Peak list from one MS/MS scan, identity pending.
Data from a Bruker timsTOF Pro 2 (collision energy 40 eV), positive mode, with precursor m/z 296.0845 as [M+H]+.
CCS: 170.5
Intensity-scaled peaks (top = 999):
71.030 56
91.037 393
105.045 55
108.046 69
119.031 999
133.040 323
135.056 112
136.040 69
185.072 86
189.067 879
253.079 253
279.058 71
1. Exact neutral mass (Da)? 295.0768
2. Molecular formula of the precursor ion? C13H12F2N3O3+
3. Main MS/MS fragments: 279.058 C13H9F2N2O3+; 253.079 C12H11F2N2O2+; 135.056 C7H7N2O+; 119.031 C5H5F2O+; 91.037 C4H5F2+; 71.030 C4H4F+
4. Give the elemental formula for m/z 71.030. C4H4F+
5. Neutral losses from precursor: H3N (ammonia) to 279.058, CHNO (isocyanic acid) to 253.079
6. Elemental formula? C13H11F2N3O3
7. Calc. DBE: 9
8. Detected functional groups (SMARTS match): amide; benzene ring
9. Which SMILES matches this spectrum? NC(=O)c1nc2cc(NC(=O)C3CC(F)(F)C3)ccc2o1
